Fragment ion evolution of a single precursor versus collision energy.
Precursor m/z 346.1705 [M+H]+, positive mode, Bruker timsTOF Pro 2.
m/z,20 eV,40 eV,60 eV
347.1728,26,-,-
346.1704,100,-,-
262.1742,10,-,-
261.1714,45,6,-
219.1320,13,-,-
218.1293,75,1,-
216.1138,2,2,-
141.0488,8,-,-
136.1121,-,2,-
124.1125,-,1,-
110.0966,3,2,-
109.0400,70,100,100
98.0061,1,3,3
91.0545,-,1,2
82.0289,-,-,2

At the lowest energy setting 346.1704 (C17H24N5OS+) is the base peak; at the highest, 109.0400 (C5H5N2O+) is.
Formula: C17H23N5OS
Smiles: CN(Cc1nccs1)C1CC12CCN(C(=O)c1cnn(C)c1)CC2
